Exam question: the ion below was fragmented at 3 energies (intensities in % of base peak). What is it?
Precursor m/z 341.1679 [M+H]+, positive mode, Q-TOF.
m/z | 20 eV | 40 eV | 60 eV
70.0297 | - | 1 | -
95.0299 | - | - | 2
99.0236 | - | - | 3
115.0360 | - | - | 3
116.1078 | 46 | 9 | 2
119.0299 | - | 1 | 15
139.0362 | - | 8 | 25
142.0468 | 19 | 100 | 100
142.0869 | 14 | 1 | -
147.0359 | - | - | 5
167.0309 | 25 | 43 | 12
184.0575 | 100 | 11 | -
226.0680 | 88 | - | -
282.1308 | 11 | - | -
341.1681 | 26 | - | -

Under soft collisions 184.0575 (C9H8F2NO+) leads; under hard collisions 142.0468 (C7H6F2N+) leads.
Formula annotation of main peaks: 282.1308 C15H18F2NO2+; 226.0680 C11H10F2NO2+; 184.0575 C9H8F2NO+; 167.0309 C9H5F2O+; 142.0869 C7H12NO2+; 142.0468 C7H6F2N+; 139.0362 C8H5F2+; 116.1078 C6H14NO+. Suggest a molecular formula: C17H22F2N2O3. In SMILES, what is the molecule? CCC1CN(C(=O)CC(NC(C)=O)c2c(F)cccc2F)CCO1.
